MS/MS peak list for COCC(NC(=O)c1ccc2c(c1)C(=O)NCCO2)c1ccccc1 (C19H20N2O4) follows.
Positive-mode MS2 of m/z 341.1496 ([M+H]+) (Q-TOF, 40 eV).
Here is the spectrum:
77.0393 3
103.0548 21
105.0706 8
115.0547 2
117.0703 5
119.0496 3
135.0809 10
147.0083 49
162.0554 7
164.0712 9
190.0506 100
207.0771 16
CCS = 183.0
